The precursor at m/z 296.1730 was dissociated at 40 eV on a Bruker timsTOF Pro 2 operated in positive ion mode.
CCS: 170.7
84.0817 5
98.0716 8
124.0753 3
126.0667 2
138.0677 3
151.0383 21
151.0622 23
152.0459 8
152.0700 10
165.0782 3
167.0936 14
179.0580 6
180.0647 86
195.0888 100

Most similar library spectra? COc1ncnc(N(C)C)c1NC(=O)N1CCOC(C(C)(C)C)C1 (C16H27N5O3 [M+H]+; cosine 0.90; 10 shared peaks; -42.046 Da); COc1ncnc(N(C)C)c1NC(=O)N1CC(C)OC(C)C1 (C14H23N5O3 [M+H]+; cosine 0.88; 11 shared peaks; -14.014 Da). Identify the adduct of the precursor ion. [M+H]+. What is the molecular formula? C13H21N5O3. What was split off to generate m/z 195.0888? C5H11NO. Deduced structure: CCC1(O)CN(C(=O)Nc2c(OC)ncnc2N(C)C)C1. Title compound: N-[4-(dimethylamino)-6-methoxypyrimidin-5-yl]-3-ethyl-3-hydroxyazetidine-1-carboxamide.
